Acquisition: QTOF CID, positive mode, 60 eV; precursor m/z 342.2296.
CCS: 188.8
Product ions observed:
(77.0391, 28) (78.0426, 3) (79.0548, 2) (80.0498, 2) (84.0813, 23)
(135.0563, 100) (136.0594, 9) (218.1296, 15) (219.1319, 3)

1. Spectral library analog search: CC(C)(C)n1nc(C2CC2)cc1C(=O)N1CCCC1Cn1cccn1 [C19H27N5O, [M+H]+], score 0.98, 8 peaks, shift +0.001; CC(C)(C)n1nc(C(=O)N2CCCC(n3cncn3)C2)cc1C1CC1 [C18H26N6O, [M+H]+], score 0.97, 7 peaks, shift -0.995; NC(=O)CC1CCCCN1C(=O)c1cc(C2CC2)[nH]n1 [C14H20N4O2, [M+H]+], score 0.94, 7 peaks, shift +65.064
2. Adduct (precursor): [M+H]+
3. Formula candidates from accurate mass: C19H27N5O (+2.2 ppm), C19H35NS2 (+3.6 ppm), C16H31N5OS (-7.6 ppm), C12H32N5O4P (+9.2 ppm); 17 CHNOPSFCl formulas within 10 ppm
4. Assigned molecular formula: C19H27N5O
5. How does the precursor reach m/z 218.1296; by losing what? C7H12N2
6. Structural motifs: amide, pyrrolidine, pyrazole
7. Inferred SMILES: CC(C)(C)n1nc(C(=O)N2CCCC2Cn2cccn2)cc1C1CC1
